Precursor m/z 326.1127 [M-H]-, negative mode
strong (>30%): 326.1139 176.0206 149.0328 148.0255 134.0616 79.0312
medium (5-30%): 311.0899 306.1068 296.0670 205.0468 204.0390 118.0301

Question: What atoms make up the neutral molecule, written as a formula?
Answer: C15H16F3N3O2
Question: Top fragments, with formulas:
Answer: 204.0390 C7H5F3N3O-; 176.0206 C6H3F3N2O-; 149.0328 C5H4F3N2-; 148.0255 C5H3F3N2-; 134.0616 C8H8NO-
Question: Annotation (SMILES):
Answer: COc1cccc(CN(C)C(=O)c2[nH]nc(C(F)(F)F)c2C)c1
Question: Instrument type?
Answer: Bruker timsTOF Pro 2
Question: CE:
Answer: 40 eV
Question: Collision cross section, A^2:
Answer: 170.9
